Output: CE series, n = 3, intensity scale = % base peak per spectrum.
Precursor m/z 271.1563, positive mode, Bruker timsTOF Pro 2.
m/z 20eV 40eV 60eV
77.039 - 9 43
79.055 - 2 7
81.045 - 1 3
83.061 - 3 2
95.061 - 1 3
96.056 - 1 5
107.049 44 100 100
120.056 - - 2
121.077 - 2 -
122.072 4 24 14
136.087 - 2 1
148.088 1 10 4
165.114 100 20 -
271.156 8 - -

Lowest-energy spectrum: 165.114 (C8H13N4+) on top. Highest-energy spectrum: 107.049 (C7H7O+) on top.
Precursor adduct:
[M+H]+
Peak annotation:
165.114 C8H13N4+; 148.088 C8H10N3+; 122.072 C6H8N3+; 107.049 C7H7O+; 77.039 C6H5+
What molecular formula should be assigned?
C15H18N4O
Tentative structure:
Oc1ccc(CN2CCN(c3cccnn3)CC2)cc1
Compound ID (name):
4-{[4-(pyridazin-3-yl)piperazin-1-yl]methyl}phenol
